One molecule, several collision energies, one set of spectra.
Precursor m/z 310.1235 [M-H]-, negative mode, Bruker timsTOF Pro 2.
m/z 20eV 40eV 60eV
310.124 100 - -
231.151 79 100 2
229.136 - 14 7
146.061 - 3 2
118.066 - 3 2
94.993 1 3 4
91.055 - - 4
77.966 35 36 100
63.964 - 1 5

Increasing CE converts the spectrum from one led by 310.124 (C14H20N3O3S-) to one led by 77.966 (NO2S-).
Question: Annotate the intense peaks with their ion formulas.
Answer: 231.151 C14H19N2O-; 229.136 C14H17N2O-; 77.966 NO2S-
Question: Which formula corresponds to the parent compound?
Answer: C14H21N3O3S
Question: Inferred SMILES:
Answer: Cc1ccc(CNC(=O)C2CCN(S(N)(=O)=O)CC2)cc1
